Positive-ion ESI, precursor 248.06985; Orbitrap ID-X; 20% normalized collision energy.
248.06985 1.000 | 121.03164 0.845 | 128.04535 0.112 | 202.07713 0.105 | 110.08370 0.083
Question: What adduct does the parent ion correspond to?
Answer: [M+H]+
Question: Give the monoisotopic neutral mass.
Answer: 247.0627
Question: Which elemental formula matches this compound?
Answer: C8H13N3O4S
Question: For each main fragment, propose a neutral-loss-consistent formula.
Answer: 202.07713 C8H14N2O2S+; 128.04535 C4H6N3O2+; 121.03164 C4H9O2S+; 110.08370 C6H10N2+
Question: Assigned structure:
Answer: CCS(=O)(=O)CCn1c([N+](=O)[O-])cnc1C
Question: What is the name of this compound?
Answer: tinidazole
